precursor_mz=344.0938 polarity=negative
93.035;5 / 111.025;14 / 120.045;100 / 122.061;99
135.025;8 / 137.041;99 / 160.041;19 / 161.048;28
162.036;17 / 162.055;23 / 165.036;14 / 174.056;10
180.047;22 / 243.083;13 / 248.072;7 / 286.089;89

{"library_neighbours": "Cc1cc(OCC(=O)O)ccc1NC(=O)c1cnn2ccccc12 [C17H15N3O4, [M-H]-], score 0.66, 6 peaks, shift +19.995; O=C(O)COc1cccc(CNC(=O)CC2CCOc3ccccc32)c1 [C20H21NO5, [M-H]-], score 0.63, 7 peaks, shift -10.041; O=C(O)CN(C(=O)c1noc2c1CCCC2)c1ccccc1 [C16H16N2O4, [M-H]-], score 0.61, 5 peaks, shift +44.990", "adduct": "[M-H]-", "candidate_formulas": "C18H16FNO5 (-0.5 ppm), C10H18ClF2N5O4 (-1.3 ppm), C13H26Cl2NO3P (-4.8 ppm), C19H14F3NO2 (+9.9 ppm); 81 CHNOPSFCl formulas within 10 ppm", "formula": "C18H16FNO5", "fragments": "137.041 C8H6FO-, 122.061 C7H8NO-, 120.045 C7H6NO-", "rdbe": "11", "smiles": "O=C(O)COc1cccc(CNC(=O)C2Cc3cccc(F)c3O2)c1", "instrument": "Bruker timsTOF Pro 2", "collision_energy": "40 eV", "ccs": "177.4"}
